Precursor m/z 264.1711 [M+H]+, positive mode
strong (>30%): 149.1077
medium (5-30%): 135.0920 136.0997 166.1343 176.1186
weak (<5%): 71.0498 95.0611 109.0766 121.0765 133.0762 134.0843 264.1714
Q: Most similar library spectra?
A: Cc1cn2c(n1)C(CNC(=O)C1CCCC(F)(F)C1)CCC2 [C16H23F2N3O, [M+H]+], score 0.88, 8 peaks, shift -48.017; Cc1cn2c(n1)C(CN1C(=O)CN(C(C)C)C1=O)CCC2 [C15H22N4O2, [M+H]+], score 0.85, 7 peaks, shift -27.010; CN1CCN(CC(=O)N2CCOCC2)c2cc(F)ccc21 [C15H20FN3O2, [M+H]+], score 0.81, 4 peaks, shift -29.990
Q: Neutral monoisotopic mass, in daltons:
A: 263.1634
Q: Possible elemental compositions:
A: C14H21N3O2 (+1.7 ppm), C11H22FN3O3 (-2.6 ppm), C13H26ClNO2 (-5.3 ppm); 7 CHNOPSFCl formulas within 10 ppm
Q: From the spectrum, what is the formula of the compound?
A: C14H21N3O2
Q: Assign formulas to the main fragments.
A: 176.1186 C10H14N3+; 166.1343 C9H16N3+; 149.1077 C9H13N2+; 136.0997 C8H12N2+; 135.0920 C8H11N2+; 134.0843 C8H10N2+
Q: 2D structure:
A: Cc1cn2c(n1)C(CNC(=O)C1CCCO1)CCC2
Q: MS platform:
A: Bruker timsTOF Pro 2
Q: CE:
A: 40 eV
Q: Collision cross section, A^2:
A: 162.8
